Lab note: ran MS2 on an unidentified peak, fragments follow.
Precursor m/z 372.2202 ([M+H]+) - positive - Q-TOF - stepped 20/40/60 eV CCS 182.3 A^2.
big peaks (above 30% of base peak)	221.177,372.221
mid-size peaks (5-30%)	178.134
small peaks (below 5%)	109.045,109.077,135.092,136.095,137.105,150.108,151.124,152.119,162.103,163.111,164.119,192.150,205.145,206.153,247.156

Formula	C20H26FN5O
Groups	aniline nitrogen; urea; benzene ring; piperazine; pyrimidine; aryl fluoride
Smiles	Cc1cc(N2CCN(C(=O)NCc3ccc(F)cc3)CC2)nc(C(C)C)n1
